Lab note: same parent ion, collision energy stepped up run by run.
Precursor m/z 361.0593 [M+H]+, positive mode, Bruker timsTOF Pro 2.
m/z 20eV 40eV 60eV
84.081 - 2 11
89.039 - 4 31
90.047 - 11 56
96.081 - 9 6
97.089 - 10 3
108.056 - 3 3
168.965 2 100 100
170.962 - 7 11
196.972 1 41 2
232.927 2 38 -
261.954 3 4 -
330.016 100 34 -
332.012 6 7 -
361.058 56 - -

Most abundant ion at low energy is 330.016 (C13H17BrNO2S+); at high energy it is 168.965 (C7H6Br+).
fragments: 330.016 C13H17BrNO2S+, 232.927 C7H6BrO2S+, 168.965 C7H6Br+, 97.089 C6H11N+, 90.047 C7H6+, 89.039 C7H5+, 84.081 C5H10N+
formula: C14H21BrN2O2S
smiles: CNCC1CCN(S(=O)(=O)c2cc(C)ccc2Br)CC1
